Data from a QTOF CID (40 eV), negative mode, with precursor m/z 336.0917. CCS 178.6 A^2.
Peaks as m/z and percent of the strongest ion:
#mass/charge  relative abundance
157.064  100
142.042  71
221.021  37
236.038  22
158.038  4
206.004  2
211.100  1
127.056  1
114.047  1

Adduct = [M-H]-
Neutral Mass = 337.0984
Precursor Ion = C16H18NO5S-
Fragments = 157.064 C11H9O-, 142.042 C10H6O-
Formula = C16H19NO5S
Groups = carboxylic acid, methoxy, sulfonamide, benzene ring
Smiles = COc1ccc(S(=O)(=O)NC(C(=O)O)C(C)C)c2ccccc12
